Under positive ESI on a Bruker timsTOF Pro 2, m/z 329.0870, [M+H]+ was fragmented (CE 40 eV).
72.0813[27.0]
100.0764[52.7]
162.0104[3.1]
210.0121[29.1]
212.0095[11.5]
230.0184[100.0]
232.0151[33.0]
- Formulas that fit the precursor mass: C10H13ClN8O3 (-0.6 ppm), C10H21ClN4O2S2 (+0.8 ppm), C15H15ClF2N2O2 (+2.2 ppm), C11H22ClN2O3PS (+6.1 ppm); 83 CHNOPSFCl formulas within 10 ppm
- Formula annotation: C15H15ClF2N2O2
- Peak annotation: 230.0184 C10H7ClF2NO+, 210.0121 C10H6ClFNO+, 162.0104 C9H5ClN+, 100.0764 C5H10NO+, 72.0813 C4H10N+
- Top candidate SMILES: CC(C)NC(=O)COc1cc(C(F)F)nc2ccc(Cl)cc12
